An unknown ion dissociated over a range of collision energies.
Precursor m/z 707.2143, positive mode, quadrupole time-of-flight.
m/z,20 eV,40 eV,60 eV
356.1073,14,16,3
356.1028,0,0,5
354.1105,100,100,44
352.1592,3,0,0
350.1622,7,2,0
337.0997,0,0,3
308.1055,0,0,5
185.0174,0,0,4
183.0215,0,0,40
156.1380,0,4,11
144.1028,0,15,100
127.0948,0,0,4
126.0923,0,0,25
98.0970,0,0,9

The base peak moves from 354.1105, C17H21ClNO5+, at the lowest energy to 144.1028, C7H14NO2+, at the highest.
Name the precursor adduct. [2M+H]+
For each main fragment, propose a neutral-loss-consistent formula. 354.1105 C17H21ClNO5+; 183.0215 C9H8ClO2+; 144.1028 C7H14NO2+; 126.0923 C7H12NO+
Anyone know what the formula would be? C17H20ClNO5
In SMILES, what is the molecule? CC1CCC(C(=O)O)CN1C(=O)Cc1cc(Cl)c2c(c1)OCCO2
